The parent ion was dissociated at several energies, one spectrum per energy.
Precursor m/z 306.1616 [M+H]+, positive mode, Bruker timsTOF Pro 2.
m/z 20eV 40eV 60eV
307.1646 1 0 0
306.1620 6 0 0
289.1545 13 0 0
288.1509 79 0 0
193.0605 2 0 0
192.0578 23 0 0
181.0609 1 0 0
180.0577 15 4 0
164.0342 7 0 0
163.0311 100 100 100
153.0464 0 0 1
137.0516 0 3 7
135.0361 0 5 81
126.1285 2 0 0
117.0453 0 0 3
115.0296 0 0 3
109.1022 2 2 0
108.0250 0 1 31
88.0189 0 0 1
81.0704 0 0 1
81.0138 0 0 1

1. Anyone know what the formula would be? C16H20FN3O2
2. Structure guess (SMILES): O=C(NCCC1CCCCC1O)c1ccc2[nH]cnc2c1F
3. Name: rac-4-fluoro-N-{2-[(1R,2R)-2-hydroxycyclohexyl]ethyl}-1H-1,3-benzodiazole-5-carboxamide
